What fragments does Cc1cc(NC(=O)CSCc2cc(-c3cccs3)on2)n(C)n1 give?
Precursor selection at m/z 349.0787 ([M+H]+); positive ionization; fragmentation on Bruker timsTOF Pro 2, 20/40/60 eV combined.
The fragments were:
+++, above 30% of base peak: 112.088 [C5H10N3+], 210.005 [C9H8NOS2+], 349.079 [C15H17N4O2S2+]
++, 5-30%: 97.011, 109.011, 110.990 [C5H3OS+], 121.011, 124.088 [C6H10N3+], 129.049 [C5H9N2S+], 136.022 [C7H6NS+], 138.067 [C6H8N3O+], 154.999, 156.060 [C6H10N3S+], 184.055 [C7H10N3OS+], 191.995 [C9H6NS2+], 238.000 [C10H8NO2S2+]
+, below 5%: 95.061 [C5H7N2+], 97.064, 110.072 [C5H8N3+], 164.017 [C8H6NOS+]
